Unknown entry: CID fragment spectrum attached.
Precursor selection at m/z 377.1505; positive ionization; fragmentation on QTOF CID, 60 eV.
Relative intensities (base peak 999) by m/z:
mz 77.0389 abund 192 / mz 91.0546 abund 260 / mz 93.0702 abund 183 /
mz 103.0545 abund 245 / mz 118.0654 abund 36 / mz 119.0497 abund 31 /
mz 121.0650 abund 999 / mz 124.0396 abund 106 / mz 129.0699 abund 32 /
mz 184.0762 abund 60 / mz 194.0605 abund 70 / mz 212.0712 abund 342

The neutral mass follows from [M+H]+ as 377.1505 - 1.0073 = 376.1432 Da.
Searched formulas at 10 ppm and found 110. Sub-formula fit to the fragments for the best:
C19H21FN2O5 -0.6 ppm, 100%
C15H20N8O2S +0.6 ppm, 100%
C12H21FN8O3S -2.4 ppm, 98%
C22H20N2O4 +2.4 ppm, 100%
C12H18F2N8O4 +3.5 ppm, 98%
Fragment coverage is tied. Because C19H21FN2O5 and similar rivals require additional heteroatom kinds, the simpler C22H20N2O4 is chosen (+2.4 ppm; RDBE 14).
Given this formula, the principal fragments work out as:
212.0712 C13H10NO2+, loss of C9H11NO2
121.0650 C8H9O+, loss of C14H12N2O3
103.0545 C8H7+, loss of C14H14N2O4
91.0546 C7H7+, loss of C15H14N2O4; benzyl/tropylium
77.0389 C6H5+, loss of C16H16N2O4; phenyl
Final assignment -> 3-[(2-oxo-2,3-dihydro-1H-indol-1-yl)methyl]-N-(4,5,6,7-tetrahydro-1-benzofuran-4-yl)furan-2-carboxamide, C22H20N2O4, O=C(NC1CCCc2occc21)c1occc1CN1C(=O)Cc2ccccc21
